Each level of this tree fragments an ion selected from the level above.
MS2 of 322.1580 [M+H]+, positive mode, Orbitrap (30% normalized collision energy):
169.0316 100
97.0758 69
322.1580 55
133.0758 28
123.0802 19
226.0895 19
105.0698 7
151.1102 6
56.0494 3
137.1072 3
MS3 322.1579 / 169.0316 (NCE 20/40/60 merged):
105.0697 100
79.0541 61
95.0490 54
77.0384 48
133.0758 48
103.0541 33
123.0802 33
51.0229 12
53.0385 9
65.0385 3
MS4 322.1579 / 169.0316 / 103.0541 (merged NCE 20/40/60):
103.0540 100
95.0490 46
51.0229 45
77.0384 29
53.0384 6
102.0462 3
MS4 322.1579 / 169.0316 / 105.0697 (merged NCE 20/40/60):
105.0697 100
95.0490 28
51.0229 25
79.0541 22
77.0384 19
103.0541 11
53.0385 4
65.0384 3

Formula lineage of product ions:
C16H24N3O2S+, minus C8H15N3 gives C8H9O2S+, minus H2O2S gives C8H7+
C16H24N3O2S+, minus C8H15N3 gives C8H9O2S+, minus O2S gives C8H9+
Formula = C16H23N3O2S
Smiles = c1c(S(=O)(=O)NCC(C)n2nc(C)cc2C)ccc(C)c1C
